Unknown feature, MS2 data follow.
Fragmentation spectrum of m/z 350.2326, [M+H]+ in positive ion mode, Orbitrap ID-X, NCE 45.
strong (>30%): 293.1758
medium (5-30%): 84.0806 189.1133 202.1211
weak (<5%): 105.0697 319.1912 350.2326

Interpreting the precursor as [M+H]+ gives M = 350.2326 - 1.0073, i.e. 349.2253 Da.
10 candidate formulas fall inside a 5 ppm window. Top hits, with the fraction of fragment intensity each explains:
C17H32FNO5 -3.2 ppm, 84%
C13H28F5N5 -3.3 ppm, 84%
C21H27N5 -3.8 ppm, 100%
Formula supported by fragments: C21H27N5, -3.8 ppm, RDBE 11.
Assigned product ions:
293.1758 C18H21N4+, loss of C3H7N
202.1211 C11H14N4+, loss of C10H14N
189.1133 C10H13N4+, loss of C11H15N
84.0806 C5H10N+, loss of C16H18N4
Bond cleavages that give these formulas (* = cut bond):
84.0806 *CCN(C)CC*
Result: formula C21H27N5, SMILES c1(C)c(C)n(CCc2ccccc2)c2ncnc(N3CCN(C)CC3)c12
